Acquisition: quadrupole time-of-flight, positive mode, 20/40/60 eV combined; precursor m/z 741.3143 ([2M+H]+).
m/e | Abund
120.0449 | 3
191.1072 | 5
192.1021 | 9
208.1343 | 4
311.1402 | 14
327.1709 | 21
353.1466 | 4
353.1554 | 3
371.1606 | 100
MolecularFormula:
C20H22N2O5
What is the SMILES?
COc1cc2c(cc1OC)C(CC(=O)O)N(C(=O)Cc1cccnc1)CC2
